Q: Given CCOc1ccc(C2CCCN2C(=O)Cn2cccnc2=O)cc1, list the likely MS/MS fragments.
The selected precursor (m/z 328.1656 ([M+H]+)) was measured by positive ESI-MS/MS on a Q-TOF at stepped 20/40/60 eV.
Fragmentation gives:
big peaks (over 30%): [107.0494, 109.0399, 137.0349, 190.1231, 192.1389, 328.1662]
mid-size peaks (5 to 30%): [69.0086, 70.0654, 77.0386, 82.0289, 91.0543, 111.0555, 132.0571, 135.0808, 147.0808, 149.0963, 152.0458, 162.0915, 175.1120, 177.1276]
